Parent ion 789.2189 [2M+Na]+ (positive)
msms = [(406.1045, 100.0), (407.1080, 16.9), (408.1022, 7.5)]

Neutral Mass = 383.1149
Formula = C19H18ClN5O2
Rdbe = 13
Instrument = Bruker timsTOF Pro 2
Collision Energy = 20 eV
Ccs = 271.1
